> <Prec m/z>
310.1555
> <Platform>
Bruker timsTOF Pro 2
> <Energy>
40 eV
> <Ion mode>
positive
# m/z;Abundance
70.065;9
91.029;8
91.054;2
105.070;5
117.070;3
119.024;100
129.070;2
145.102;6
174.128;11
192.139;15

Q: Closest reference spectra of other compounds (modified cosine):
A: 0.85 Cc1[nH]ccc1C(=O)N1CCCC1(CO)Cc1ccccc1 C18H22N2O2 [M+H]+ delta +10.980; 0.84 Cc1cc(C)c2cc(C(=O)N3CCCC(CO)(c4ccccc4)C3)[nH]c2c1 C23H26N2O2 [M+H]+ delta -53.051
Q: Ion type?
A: [M+H]+
Q: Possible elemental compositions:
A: C18H19N3O2 (+1.6 ppm), C8H17F2N9O2 (+2.9 ppm), C10H24ClN7S (-6.5 ppm); 26 CHNOPSFCl formulas within 10 ppm
Q: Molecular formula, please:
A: C18H19N3O2
Q: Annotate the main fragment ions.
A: 192.139 C12H18NO+; 174.128 C12H16N+; 119.024 C6H3N2O+
Q: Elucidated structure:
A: c1(C2CCN(C(=O)c3c[nH]c(C#N)c3)CC2CO)ccccc1
